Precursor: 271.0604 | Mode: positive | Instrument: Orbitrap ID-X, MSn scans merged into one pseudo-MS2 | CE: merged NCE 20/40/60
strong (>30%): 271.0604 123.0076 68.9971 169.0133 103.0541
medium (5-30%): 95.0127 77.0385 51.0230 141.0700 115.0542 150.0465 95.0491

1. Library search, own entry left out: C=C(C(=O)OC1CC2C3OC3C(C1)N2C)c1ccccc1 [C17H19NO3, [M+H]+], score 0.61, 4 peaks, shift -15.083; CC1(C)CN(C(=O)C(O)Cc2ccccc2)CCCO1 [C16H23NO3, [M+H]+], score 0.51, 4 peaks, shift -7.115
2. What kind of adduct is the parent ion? [M+H]+
3. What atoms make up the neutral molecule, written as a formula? C15H10O5
4. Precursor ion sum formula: C15H11O5+
5. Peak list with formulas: 77.0385 C6H5+
6. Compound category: Flavones
7. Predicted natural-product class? Shikimates and Phenylpropanoids / Flavonoids
8. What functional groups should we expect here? phenol; benzene ring
9. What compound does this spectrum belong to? Norwogonin
10. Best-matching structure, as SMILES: O=c1cc(-c2ccccc2)oc2c(O)c(O)cc(O)c12
11. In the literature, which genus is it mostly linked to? Scutellaria
